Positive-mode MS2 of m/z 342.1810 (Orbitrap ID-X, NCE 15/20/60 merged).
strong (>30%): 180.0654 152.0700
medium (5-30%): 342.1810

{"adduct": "[M+H]+", "neutral_mass": "341.1739", "precursor_ion": "C19H24N3O3+", "fragments": "180.0654 C9H10NO3+, 152.0700 C8H10NO2+", "formula": "C19H23N3O3", "rdbe": "10", "groups": "amide; methoxy; aniline nitrogen; benzene ring; pyridine; piperazine", "smiles": "COc1cn(CC(=O)N2CCN(c3ccccc3)CC2)c(C)cc1=O", "name": "5-methoxy-2-methyl-1-(2-oxo-2-(4-phenylpiperazin-1-yl)ethyl)pyridin-4(1H)-one"}
